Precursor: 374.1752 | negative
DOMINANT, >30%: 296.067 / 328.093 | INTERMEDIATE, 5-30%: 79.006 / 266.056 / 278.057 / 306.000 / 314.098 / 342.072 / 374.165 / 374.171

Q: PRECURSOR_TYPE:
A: [M+Cl]-
Q: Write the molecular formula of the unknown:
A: C19H25N5O
Q: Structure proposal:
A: Cc1ccc(Nc2cccc(C(=O)NCC3(C)CCNCC3)c2)nn1
Q: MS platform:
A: Orbitrap ID-X, MSn scans merged into one pseudo-MS2
Q: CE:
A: stepped or merged NCE 15/20/40/60
